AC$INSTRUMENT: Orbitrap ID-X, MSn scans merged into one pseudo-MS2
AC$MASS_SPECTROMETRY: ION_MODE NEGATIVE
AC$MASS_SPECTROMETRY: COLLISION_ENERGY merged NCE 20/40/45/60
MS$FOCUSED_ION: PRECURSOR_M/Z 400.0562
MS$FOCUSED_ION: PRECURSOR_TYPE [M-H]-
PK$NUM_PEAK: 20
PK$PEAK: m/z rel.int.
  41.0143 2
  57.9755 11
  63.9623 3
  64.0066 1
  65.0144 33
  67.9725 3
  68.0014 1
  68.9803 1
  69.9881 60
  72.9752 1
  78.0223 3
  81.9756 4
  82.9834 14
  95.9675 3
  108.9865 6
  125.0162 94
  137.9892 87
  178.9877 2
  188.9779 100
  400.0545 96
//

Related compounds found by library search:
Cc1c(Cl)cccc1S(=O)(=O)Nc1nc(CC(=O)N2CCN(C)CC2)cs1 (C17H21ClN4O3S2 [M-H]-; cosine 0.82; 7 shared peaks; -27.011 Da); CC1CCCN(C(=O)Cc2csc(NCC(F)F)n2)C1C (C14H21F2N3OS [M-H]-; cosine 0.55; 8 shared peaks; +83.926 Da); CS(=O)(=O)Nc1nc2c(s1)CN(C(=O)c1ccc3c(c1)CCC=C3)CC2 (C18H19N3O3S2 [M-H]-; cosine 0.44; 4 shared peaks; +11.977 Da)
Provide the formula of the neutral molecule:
C16H20ClN3O3S2
Inferred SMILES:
CCN(CC)C(=O)Cc1csc(NS(=O)(=O)c2cccc(Cl)c2C)n1
